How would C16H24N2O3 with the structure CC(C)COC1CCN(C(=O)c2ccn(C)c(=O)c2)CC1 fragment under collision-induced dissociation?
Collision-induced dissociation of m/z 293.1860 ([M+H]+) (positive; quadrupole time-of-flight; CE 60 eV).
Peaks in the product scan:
over 30%: 78.0340 [C5H4N+] / 80.0497 [C5H6N+] / 109.0526 [C6H7NO+] / 110.0601 [C6H8NO+]
5 to 30%: 108.0449 [C6H6NO+] / 136.0395 [C7H6NO2+] / 138.0555 [C7H8NO2+] / 165.0665 [C8H9N2O2+]
CCS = 179.9
